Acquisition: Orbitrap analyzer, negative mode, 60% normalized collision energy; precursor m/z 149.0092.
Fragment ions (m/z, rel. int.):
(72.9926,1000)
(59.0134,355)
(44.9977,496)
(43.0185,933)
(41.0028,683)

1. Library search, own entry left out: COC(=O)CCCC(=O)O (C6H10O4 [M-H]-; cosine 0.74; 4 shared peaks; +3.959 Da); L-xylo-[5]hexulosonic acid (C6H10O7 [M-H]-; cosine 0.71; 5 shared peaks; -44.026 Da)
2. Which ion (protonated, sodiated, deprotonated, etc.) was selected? [M-H]-
3. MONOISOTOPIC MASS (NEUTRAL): 150.0164
4. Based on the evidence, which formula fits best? C4H6O6
5. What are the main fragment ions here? 72.9926 C2HO3-; 59.0134 C2H3O2-; 44.9977 CHO2-; 43.0185 C2H3O-; 41.0028 C2HO-
6. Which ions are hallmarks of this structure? 59.0134 = acetate or sugar cross-ring ion
7. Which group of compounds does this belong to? Organic oxygen compounds > Organooxygen compounds > Carbohydrates and carbohydrate conjugates
8. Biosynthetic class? Fatty acids / Fatty Acids and Conjugates
9. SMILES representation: OC(C(=O)O)C(O)C(=O)O
10. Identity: Tartaric acid
11. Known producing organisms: Punica granatum, Vitis vinifera, Tamarindus indica, among others
